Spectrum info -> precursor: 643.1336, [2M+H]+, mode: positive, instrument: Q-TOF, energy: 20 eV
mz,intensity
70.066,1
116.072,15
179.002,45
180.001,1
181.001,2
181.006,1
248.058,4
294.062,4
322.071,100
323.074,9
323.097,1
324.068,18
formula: C13H12ClN5O3
fragments: 116.072 C5H10NO2+
groups: carboxylic acid; amide; benzene ring; pyrrolidine; aryl chloride
smiles: C(=O)(O)C1CCCN1C(=O)c1ccc(-n2cnnn2)cc1Cl
